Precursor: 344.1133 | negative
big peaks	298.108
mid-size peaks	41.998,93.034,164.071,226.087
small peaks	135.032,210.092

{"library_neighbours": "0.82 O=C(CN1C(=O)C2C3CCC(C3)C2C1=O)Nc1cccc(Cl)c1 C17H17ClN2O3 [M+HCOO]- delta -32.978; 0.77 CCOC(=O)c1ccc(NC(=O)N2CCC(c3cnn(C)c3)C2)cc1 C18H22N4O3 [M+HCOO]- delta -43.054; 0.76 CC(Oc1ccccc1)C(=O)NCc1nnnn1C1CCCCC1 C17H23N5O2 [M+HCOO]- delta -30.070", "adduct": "[M+HCOO]-", "formula": "C17H17NO4", "smiles": "CCOc1ccc(C(=O)NCc2cccc(C(=O)O)c2)cc1", "instrument": "Orbitrap ID-X", "collision_energy": "stepped or merged NCE 15/20/60"}
